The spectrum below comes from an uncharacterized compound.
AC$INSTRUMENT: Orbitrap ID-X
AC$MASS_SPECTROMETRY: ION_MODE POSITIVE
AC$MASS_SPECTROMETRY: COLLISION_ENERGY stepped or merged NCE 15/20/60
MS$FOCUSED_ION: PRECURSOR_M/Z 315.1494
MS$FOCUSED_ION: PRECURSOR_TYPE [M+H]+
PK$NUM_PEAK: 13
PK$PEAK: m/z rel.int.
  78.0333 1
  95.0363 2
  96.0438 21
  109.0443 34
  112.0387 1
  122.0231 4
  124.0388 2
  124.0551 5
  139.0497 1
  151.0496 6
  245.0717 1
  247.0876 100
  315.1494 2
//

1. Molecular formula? C18H19FN2O2
2. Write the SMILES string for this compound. O=C(NCc1ccc(F)cc1)c1ccnc(OC2CCCC2)c1
